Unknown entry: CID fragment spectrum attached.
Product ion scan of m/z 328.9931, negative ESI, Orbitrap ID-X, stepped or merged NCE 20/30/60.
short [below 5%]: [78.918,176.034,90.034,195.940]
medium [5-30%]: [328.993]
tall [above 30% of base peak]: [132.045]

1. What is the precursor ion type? [M-H]-
2. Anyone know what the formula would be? C15H11BrN2O2
3. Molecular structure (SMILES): Cc1ccc2oc(C(=O)Nc3cccc(Br)c3)cc2n1
